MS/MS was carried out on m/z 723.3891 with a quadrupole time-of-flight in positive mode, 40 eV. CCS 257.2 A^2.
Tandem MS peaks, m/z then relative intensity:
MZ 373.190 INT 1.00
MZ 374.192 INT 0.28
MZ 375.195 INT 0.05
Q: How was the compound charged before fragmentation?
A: [2M+Na]+
Q: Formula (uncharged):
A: C22H26N2O2
Q: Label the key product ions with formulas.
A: 373.190 C22H26N2NaO2+
